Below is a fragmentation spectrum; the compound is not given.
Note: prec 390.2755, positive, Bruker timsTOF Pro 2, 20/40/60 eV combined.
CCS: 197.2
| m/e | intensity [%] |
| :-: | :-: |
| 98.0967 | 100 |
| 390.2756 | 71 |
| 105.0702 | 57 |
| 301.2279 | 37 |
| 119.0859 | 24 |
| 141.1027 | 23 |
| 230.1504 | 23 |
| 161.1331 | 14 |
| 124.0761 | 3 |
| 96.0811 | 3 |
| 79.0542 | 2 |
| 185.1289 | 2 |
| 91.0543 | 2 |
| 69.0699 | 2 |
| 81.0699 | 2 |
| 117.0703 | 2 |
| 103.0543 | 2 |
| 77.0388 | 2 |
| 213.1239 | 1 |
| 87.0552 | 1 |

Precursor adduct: [M+H]+
Based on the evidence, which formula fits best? C22H35N3O3
Can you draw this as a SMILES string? Cc1ccccc1C(NC(=O)N1CCCC(N(C)CC(=O)O)CC1)C(C)(C)C
Chemical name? 2-[(1-{[2,2-dimethyl-1-(2-methylphenyl)propyl]carbamoyl}azepan-4-yl)(methyl)amino]acetic acid
